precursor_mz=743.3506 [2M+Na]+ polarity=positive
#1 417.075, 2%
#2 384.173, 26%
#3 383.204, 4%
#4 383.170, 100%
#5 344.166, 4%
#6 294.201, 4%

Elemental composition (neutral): C18H24N4O4. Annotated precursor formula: C36H48N8NaO8+. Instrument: Bruker timsTOF Pro 2. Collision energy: 40 eV. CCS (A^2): 262.7.
